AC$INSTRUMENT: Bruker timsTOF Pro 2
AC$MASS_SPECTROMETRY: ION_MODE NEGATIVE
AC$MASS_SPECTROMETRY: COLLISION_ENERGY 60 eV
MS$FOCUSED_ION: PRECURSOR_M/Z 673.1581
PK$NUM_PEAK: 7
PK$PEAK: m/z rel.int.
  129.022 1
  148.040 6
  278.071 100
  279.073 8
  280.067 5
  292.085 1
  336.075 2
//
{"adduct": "[2M-H]-", "formula": "C15H16ClN3O4", "smiles": "Cc1c(Cl)c(C(=O)NCc2cccc(OCC(=O)O)c2)nn1C"}
